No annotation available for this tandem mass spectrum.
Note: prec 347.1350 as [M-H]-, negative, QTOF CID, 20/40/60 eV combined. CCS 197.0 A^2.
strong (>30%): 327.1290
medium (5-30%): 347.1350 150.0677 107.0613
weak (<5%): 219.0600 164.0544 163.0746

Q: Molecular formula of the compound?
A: C17H21FN4OS
Q: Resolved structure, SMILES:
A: Cc1ncc(C(=O)NCC2CC(F)CN2Cc2cccs2)c(C)n1
Q: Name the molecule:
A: N-{[(2S,4S)-4-fluoro-1-[(thiophen-2-yl)methyl]pyrrolidin-2-yl]methyl}-2,4-dimethylpyrimidine-5-carboxamide
